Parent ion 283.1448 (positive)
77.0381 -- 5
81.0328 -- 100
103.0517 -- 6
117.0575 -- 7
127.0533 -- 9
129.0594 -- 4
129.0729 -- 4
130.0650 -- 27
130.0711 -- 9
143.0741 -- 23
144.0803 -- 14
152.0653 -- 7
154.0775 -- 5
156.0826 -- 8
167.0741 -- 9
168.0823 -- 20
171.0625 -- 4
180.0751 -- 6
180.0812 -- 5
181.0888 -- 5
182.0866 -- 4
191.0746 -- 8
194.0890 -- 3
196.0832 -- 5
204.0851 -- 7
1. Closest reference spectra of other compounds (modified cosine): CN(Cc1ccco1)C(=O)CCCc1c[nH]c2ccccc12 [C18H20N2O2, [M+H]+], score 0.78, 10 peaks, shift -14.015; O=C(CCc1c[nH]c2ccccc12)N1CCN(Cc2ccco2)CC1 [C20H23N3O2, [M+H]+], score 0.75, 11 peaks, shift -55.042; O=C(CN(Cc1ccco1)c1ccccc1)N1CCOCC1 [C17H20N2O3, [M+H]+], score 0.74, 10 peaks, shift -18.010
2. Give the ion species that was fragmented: [M+H]+
3. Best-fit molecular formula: C17H18N2O2
4. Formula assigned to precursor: C17H19N2O2+
5. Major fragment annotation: 143.0741 C10H9N+; 130.0650 C9H8N+; 81.0328 C5H5O+
6. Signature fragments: 130.0650 = indolylmethyl (quinolinium); 77.0381 = phenyl
7. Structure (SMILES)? c1ccc2c(CCCC(=O)NCc3ccco3)c[nH]c2c1
8. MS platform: Bruker timsTOF Pro 2
9. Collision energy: 60 eV
10. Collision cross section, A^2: 166.0
